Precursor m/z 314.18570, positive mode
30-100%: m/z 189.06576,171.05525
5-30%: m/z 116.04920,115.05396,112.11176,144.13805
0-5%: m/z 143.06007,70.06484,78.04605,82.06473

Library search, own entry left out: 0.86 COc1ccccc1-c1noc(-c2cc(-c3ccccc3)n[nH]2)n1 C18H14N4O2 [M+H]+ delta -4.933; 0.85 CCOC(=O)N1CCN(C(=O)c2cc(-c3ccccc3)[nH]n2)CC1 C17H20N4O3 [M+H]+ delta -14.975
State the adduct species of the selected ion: [M+H]+
Candidate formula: C18H23N3O2
Assigned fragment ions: 189.06576 C10H9N2O2+, 171.05525 C10H7N2O+, 144.13805 C8H18NO+, 112.11176 C7H14N+
What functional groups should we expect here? amide, methoxy, benzene ring, piperidine, pyrazole
Which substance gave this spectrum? 4-(2-METHOXYETHYL)-1-(3-PHENYL-1H-PYRAZOLE-5-CARBONYL)PIPERIDINE
Structure, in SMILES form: COCCC1CCN(C(=O)c2cc(-c3ccccc3)n[nH]2)CC1
Instrument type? Orbitrap ID-X
Which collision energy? 60% (normalized)
